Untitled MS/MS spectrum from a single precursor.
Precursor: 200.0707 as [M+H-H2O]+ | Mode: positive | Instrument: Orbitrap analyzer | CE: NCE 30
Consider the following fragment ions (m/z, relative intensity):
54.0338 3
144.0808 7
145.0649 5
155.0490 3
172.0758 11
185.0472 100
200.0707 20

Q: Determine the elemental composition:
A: C12H11NO3
Q: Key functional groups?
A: carboxylic acid, methoxy, benzene ring
Q: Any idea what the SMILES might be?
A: COc1ccccc1-c1c[nH]cc1C(=O)O
